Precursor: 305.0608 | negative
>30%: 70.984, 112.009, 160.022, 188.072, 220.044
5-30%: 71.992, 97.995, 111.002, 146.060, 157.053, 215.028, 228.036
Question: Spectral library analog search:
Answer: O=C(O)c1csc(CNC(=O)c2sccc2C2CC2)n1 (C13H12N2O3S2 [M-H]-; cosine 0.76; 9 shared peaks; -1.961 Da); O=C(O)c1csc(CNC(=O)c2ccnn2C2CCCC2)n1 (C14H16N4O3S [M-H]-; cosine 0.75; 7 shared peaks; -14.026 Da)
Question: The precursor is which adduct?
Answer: [M-H]-
Question: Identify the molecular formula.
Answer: C14H14N2O4S
Question: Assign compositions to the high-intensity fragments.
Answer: 215.028 C11H7N2OS-; 146.060 C9H8NO-; 111.002 C4H3N2S-
Question: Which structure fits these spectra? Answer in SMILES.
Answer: COCc1cccc(C(=O)NCc2nc(C(=O)O)cs2)c1
Question: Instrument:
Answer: Bruker timsTOF Pro 2
Question: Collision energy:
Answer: 40 eV
